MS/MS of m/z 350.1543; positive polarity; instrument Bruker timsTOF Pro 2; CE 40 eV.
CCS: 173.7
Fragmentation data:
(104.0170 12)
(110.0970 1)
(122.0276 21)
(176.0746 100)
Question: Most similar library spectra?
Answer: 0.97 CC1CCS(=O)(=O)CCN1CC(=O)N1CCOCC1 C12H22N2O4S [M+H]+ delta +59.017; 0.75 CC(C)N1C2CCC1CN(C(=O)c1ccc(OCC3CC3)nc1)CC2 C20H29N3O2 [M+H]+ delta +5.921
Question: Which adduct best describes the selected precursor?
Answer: [M+H]+
Question: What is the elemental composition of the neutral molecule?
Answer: C17H23N3O3S
Question: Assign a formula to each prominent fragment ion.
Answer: 176.0746 C7H14NO2S+; 122.0276 C3H8NO2S+; 104.0170 C3H6NOS+
Question: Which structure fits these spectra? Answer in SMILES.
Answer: CC1CCS(=O)(=O)CCN1Cc1nc(CCc2ccccc2)no1
Question: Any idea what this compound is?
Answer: 5-methyl-4-{[3-(2-phenylethyl)-1,2,4-oxadiazol-5-yl]methyl}-1lambda6,4-thiazepane-1,1-dione
